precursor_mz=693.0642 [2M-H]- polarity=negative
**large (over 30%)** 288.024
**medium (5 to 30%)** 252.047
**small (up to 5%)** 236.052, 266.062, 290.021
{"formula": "C17H11ClFNO4", "smiles": "O=C(O)COc1cccc(C=C(Cl)c2nc3cc(F)ccc3o2)c1", "instrument": "Bruker timsTOF Pro 2", "collision_energy": "60 eV", "ccs": "235.7"}
